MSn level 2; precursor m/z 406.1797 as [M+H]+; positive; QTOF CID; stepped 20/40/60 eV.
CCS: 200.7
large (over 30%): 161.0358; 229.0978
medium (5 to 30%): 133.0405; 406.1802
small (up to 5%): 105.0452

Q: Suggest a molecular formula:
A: C20H27N3O4S
Q: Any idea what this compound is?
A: 1-cyclopentyl-5-(4-methanesulfonylazepane-1-carbonyl)-2,3-dihydro-1H-1,3-benzodiazol-2-one
Q: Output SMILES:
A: CS(=O)(=O)C1CCCN(C(=O)c2ccc3c(c2)[nH]c(=O)n3C2CCCC2)CC1
